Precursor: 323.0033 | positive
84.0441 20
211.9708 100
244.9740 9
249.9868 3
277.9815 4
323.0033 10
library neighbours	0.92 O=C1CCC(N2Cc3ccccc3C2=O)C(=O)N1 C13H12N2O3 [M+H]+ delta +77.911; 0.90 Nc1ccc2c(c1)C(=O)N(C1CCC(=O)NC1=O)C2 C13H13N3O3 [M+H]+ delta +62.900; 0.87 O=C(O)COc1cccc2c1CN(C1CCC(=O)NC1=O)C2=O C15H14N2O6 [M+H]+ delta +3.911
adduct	[M+H]+
neutral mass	321.9953
formula	C13H11BrN2O3
precursor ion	C13H12BrN2O3+
fragments	277.9815 C12H9BrNO2+; 211.9708 C8H7BrNO+; 84.0441 C4H6NO+
neutral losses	CH3NO (formamide (or NH3 + CO)) to 277.9815
smiles	O=C1CCC(N2Cc3c(Br)cccc3C2=O)C(=O)N1
name	3-(4-Bromo-1-oxoisoindolin-2-yl)piperidine-2,6-dione
instrument	Orbitrap ID-X
collision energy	NCE 15%
